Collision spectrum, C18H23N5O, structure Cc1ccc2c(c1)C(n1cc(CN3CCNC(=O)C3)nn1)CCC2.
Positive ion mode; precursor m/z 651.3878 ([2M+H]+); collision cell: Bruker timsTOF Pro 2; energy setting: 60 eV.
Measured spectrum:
High (>30%): 145.101
Mid (5-30%): 85.075; 100.024; 105.069; 112.110; 136.089; 137.072; 145.106; 154.110; 182.103
Low (<5%): 84.068; 94.065; 101.071; 113.071
Ion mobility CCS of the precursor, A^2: 252.1
